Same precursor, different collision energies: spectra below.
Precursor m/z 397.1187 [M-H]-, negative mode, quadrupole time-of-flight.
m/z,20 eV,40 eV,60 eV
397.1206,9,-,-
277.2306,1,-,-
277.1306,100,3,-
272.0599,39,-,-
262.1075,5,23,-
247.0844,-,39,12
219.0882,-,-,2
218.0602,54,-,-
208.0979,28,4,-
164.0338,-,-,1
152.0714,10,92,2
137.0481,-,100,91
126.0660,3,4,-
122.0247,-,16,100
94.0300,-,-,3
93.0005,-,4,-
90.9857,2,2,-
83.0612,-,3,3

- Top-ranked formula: C16H22N4O6S
- Structure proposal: CCCn1c(O)nnc1S(=O)(=O)C(C)C(=O)Nc1ccc(OC)c(OC)c1
